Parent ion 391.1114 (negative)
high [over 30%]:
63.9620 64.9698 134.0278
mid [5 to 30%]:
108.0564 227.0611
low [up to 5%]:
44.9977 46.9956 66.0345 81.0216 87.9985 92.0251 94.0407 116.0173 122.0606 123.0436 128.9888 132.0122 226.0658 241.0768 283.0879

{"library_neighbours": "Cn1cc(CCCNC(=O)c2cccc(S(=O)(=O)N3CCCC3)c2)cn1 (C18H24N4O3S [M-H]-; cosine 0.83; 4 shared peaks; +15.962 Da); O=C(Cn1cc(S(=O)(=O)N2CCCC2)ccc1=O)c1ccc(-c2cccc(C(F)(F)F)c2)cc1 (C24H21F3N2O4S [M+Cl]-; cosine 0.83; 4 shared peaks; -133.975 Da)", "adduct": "[M+HCOO]-", "candidate_formulas": "C13H22N4O3S2 (-0.4 ppm), C19H20FO3P (-0.6 ppm), C23H19ClO (+2.2 ppm), C13H20ClFN6S (-3.1 ppm); 44 CHNOPSFCl formulas within 5 ppm", "formula": "C13H22N4O3S2", "fragments": "134.0278 C4H8NO2S-, 64.9698 HO2S-, 63.9620 O2S-", "groups": "alcohol; sulfonamide; thioether", "smiles": "CSCC(C)(O)CNc1ccc(S(=O)(=O)NCC2CC2)nn1", "name": "N-(cyclopropylmethyl)-6-{[2-hydroxy-2-methyl-3-(methylsulfanyl)propyl]amino}pyridazine-3-sulfonamide", "instrument": "Orbitrap ID-X", "collision_energy": "NCE 60%"}
